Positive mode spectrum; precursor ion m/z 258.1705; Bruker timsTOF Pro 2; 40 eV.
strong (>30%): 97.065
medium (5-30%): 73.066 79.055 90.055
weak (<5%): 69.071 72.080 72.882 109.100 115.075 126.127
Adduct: [M+H]+
Formula: C13H23NO4
Fragments: 97.065 C6H9O+, 90.055 C3H8NO2+, 73.066 C4H9O+
Smiles: O=C(O)CC(C)(CC)NC(=O)C(C)OCC1CC1
